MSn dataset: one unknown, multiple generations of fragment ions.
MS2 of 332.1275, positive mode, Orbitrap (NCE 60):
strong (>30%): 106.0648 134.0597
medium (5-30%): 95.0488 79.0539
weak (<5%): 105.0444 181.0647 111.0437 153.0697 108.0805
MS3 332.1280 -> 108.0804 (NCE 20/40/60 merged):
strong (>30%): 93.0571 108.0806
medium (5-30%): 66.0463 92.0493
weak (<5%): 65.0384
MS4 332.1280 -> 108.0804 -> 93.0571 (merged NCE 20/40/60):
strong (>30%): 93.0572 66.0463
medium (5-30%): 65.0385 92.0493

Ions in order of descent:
C21H18NO3+ -(C14H8O3)-> C7H10N+ -(CH3)-> C6H7N+
{"adduct": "[M+H]+", "formula": "C21H17NO3", "smiles": "CN(C(=O)c1ccccc1-c1ccccc1C(=O)O)c1ccccc1"}
